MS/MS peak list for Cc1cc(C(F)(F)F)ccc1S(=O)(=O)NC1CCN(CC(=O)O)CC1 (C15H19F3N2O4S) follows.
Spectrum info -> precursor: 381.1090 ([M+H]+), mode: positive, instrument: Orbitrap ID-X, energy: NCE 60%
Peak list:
{55.054, 100} <C4H7+>
{96.080, 95} <C6H10N+>
{88.039, 51} <C3H6NO2+>
{60.044, 38} <C2H6NO+>
{83.073, 31} <C5H9N+>
{68.049, 29} <C4H6N+>
{44.049, 28} <C2H6N+>
{114.054, 23} <C5H8NO2+>
{142.086, 21} <C7H12NO2+>
{111.091, 21} <C6H11N2+>
{114.091, 20} <C6H12NO+>
{42.034, 18} <C2H4N+>
{70.065, 14} <C4H8N+>
{85.064, 12}
{69.069, 12} <C5H9+>
{125.015, 11}
